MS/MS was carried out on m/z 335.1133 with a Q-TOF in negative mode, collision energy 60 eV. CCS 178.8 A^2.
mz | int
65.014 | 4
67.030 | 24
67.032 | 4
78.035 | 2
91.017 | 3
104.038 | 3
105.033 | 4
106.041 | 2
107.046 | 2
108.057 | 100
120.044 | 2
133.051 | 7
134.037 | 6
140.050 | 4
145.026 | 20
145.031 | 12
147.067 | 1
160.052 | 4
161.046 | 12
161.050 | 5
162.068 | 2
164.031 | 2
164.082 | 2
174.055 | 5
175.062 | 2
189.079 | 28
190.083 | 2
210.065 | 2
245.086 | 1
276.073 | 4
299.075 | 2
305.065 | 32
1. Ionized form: [M-H]-
2. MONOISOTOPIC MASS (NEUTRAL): 336.1198
3. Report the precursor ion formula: C16H14F3N4O-
4. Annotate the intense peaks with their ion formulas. 305.065 C14H8F3N4O-; 189.079 C9H9N4O-; 174.055 C8H7F3N-; 161.046 C7H5N4O-; 145.026 C7H4F3-; 140.050 C10H6N-; 134.037 C6H4N3O-; 133.051 C6H5N4-
5. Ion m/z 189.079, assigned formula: C9H9N4O-
6. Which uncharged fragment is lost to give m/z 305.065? C2H6
7. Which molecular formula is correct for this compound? C16H15F3N4O
8. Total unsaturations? 10
9. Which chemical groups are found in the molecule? amide; benzene ring; pyrimidine; trifluoromethyl
10. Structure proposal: Cc1ncc(C(=O)NC2(c3cccc(C(F)(F)F)c3)CC2)c(N)n1
